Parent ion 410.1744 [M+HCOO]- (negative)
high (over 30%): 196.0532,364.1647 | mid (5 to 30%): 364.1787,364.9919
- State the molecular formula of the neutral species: C20H28ClNO3
- What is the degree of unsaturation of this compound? 7
- SMILES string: CC(Cc1ccccc1Cl)C(=O)NCC1CCC2(CCOCC2)C1O
- Library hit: 3-(2-chlorophenyl)-N-({1-hydroxy-8-oxaspiro[4.5]decan-2-yl}methyl)-2-methylpropanamide
- Which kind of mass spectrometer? Bruker timsTOF Pro 2
- CE: 40 eV
- Collision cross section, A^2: 208.2
